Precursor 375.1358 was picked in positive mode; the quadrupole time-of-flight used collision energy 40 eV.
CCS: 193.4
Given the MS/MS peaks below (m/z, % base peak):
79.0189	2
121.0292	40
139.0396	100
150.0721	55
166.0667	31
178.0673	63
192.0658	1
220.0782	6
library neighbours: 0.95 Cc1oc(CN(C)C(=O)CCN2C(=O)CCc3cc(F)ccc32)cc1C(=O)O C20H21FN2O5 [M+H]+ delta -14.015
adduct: [M+H]+
neutral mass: 374.1278
candidate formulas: C25H17F3 (+0.8 ppm), C19H19FN2O5 (+1.9 ppm), C11H20F6N2O5 (+2.4 ppm), C8H20F5N6O3P (+8.2 ppm), C16H21ClF2N4O2 (-9.6 ppm); 117 CHNOPSFCl formulas within 10 ppm
formula: C19H19FN2O5
fragments: 220.0782 C12H11FNO2+; 178.0673 C10H9FNO+; 166.0667 C9H9FNO+; 150.0721 C9H9FN+
smiles: Cc1oc(CNC(=O)CCN2C(=O)CCc3cc(F)ccc32)cc1C(=O)O
name: 5-{[3-(6-fluoro-2-oxo-1,2,3,4-tetrahydroquinolin-1-yl)propanamido]methyl}-2-methylfuran-3-carboxylic acid
